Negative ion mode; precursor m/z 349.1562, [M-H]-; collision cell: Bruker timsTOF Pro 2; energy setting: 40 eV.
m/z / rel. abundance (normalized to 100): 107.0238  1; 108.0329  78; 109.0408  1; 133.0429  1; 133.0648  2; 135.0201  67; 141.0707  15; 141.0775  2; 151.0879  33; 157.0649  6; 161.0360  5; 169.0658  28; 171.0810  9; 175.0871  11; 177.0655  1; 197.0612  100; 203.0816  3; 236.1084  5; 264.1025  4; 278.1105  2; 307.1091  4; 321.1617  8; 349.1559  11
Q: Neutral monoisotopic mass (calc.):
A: 350.1630
Q: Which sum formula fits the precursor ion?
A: C21H21N2O3-
Q: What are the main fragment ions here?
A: 197.0612 C13H9O2-, 169.0658 C12H9O-, 151.0879 C8H11N2O-, 135.0201 C6H3N2O2-, 108.0329 C5H4N2O-
Q: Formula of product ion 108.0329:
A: C5H4N2O-
Q: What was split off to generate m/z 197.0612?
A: C8H12N2O
Q: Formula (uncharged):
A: C21H22N2O3
Q: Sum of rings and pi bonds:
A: 12
Q: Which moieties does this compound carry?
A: amide; benzene ring; pyridine; furan
Q: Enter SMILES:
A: CCCn1cc(NC(=O)Cc2coc3cc4c(cc23)CCC4)ccc1=O
